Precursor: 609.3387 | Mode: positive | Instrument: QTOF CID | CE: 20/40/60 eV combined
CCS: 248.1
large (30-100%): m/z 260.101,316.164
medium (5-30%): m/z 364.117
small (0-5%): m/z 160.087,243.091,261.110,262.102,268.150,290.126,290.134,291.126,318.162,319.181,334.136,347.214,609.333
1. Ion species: [2M+Na]+
2. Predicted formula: C15H23N3O3
3. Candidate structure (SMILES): CC1CC1c1cc(NC(=O)CCC(=O)OC(C)(C)C)[nH]n1
